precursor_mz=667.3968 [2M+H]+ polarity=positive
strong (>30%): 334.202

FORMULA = C19H27NO4
FRAGMENTS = 334.202 C19H28NO4+
INSTRUMENT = Bruker timsTOF Pro 2
COLLISION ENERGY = 20 eV
CCS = 246.9
